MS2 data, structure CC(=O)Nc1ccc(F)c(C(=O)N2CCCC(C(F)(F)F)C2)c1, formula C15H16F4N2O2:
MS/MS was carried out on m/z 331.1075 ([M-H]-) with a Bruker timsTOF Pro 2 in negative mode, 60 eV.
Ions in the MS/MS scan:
[110.0412, 100] = C6H5FN- / [90.0352, 88] = C6H4N- / [145.0414, 50] / [132.0450, 48] = C8H6NO- / [171.0562, 39] = C10H7N2O- / [136.0213, 35] / [209.0715, 28] / [138.0358, 22] = C7H5FNO- / [199.0877, 18] = C12H11N2O- / [68.9957, 17] = CF3- / [208.0629, 15] / [82.0296, 15] = C4H4NO-
